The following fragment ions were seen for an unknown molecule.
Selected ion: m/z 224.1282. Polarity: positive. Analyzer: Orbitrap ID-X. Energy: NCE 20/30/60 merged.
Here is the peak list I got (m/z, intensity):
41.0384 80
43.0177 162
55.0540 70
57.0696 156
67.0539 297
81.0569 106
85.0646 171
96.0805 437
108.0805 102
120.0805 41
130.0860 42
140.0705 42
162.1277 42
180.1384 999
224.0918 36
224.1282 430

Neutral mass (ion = [M+H]+): 224.1282 - 1.0073 = 223.1209 Da.
How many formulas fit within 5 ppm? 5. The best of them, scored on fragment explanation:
C12H17NO3 +0.4 ppm, 100%
C10H19F2NS +1.3 ppm, 42%
C7H18ClN5O +4.2 ppm, 23%
C9H18FNO4 -4.8 ppm, 25%
C6H18N5O2P +5.0 ppm, 62%
C6H18N5O2P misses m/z 180.1384; C12H17NO3 gets it as C11H18NO+.
The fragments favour C12H17NO3 (+0.4 ppm; RDBE 5).
How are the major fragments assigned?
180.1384 C11H18NO+, loss of carbon dioxide (CO2)
96.0805 C6H10N+, loss of C6H8O3
85.0646 C5H9O+, loss of C7H9NO2
67.0539 C5H7+, loss of C7H11NO3
43.0177 C2H3O+, loss of C10H15NO2
Annotation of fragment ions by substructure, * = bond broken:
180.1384 *c1cc(C)n(C2CCCOC2)c1C
96.0805 *c1cc(C)n(*)c1C
85.0646 *C1CCCOC1
Formula C12H17NO3 - structure Cc1cc(C(=O)O)c(C)n1C1CCCOC1.
